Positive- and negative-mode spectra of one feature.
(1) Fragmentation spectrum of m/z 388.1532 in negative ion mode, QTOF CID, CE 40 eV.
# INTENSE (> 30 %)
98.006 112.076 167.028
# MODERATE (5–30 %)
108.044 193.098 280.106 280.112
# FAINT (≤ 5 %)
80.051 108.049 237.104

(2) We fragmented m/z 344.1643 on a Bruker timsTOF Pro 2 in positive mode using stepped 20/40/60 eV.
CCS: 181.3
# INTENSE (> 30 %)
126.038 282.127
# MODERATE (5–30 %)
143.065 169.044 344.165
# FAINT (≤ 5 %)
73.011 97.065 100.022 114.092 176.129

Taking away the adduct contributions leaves 343.1550 from 388.1532 as [M+HCOO]-, 343.1570 from 344.1643 as [M+H]+.
{"formula": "C15H25N3O4S", "fragments": "from the [M+H]+ precursor, 282.127 C13H20N3O2S+, 169.044 C7H9N2OS+, 143.065 C6H11N2S+, 126.038 C6H8NS+, 114.092 C6H12NO+", "name": "1-{[4-(2-hydroxyethoxy)oxan-4-yl]methyl}-3-[1-(4-methyl-1,3-thiazol-2-yl)ethyl]urea", "smiles": "Cc1csc(C(C)NC(=O)NCC2(OCCO)CCOCC2)n1"}
